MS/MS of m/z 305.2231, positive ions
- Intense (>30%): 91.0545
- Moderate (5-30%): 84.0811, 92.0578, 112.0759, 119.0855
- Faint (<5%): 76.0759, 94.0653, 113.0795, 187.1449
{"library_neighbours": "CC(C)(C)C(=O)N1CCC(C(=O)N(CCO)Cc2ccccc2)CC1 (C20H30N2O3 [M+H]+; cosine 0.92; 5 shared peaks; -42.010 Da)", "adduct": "[M+H]+", "neutral_mass": "304.2151", "formula": "C18H28N2O2", "fragments": "119.0855 C9H11+, 112.0759 C6H10NO+, 91.0545 C7H7+, 84.0811 C5H10N+", "groups": "amide; alcohol; tertiary amine; benzene ring; piperidine", "smiles": "CCC(c1ccccc1)N1CCC(C(=O)NCCCO)CC1", "instrument": "Bruker timsTOF Pro 2", "collision_energy": "40 eV", "ccs": "177.7"}
